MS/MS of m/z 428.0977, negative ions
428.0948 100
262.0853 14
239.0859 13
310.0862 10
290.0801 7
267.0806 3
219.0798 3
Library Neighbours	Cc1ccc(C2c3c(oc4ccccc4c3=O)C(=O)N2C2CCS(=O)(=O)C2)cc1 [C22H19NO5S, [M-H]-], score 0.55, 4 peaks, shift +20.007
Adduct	[M-H]-
Candidate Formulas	C22H20FNO5S (+0.8 ppm), C12H24ClF3N3O6P (+1.5 ppm), C12H21F2N7O4S2 (-3.4 ppm), C15H17F2N7O4S (+4.4 ppm), C12H22Cl2FN9OS (+4.8 ppm); 121 CHNOPSFCl formulas within 5 ppm
Formula	C22H20FNO5S
Smiles	O=S1(=O)CCC(N2C(=O)C(=O)C(=C(O)c3ccc(C)cc3)C2c2ccccc2F)C1
Instrument	Orbitrap ID-X
Collision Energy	20% (normalized)
